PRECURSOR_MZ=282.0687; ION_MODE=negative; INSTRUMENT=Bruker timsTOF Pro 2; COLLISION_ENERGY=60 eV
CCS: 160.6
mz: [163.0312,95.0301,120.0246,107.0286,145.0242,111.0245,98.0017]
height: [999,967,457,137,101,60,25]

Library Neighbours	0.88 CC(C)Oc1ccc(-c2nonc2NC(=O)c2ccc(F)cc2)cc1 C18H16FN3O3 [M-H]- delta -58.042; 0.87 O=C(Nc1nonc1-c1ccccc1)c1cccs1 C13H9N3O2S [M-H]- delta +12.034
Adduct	[M-H]-
Neutral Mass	283.0757
Formula	C15H10FN3O2
Precursor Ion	C15H9FN3O2-
Smiles	c1ccccc1-c1nonc1NC(=O)c1ccc(F)cc1
